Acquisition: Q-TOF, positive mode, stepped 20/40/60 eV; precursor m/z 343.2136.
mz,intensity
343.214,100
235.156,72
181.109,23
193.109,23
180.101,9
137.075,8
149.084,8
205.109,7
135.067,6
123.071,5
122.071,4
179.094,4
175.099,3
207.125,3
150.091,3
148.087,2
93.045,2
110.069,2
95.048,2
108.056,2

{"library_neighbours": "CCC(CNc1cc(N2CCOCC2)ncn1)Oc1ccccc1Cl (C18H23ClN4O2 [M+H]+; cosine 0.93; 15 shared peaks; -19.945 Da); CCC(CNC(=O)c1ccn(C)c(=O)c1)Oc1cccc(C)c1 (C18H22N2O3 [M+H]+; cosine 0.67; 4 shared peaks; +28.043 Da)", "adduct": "[M+H]+", "neutral_mass": "342.2056", "candidate_formulas": "C19H26N4O2 (+2.2 ppm), C17H31N2O3P (-2.6 ppm), C18H30O6 (+6.1 ppm), C17H25F3N4 (+9.3 ppm); 33 CHNOPSFCl formulas within 10 ppm", "formula": "C19H26N4O2", "smiles": "CCC(CNc1cc(N2CCOCC2)ncn1)Oc1cccc(C)c1", "name": "N-[2-(3-methylphenoxy)butyl]-6-(morpholin-4-yl)pyrimidin-4-amine"}
